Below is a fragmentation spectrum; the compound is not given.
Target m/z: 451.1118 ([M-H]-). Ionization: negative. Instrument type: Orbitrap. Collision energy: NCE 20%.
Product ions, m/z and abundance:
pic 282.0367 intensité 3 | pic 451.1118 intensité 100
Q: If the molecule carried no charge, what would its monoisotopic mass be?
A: 452.1188
Q: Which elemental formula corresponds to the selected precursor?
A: C19H23N4O5S2-
Q: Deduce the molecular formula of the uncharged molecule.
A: C19H24N4O5S2
Q: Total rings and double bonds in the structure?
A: 10
Q: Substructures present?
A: amide, lactam, methoxy, sulfonamide, benzene ring, pyrrolidine, thiazole
Q: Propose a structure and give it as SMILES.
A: C1(C(=O)Nc2nc3ccc(S(=O)(=O)N4CCCC4)cc3s2)CC(=O)N(CCOC)C1
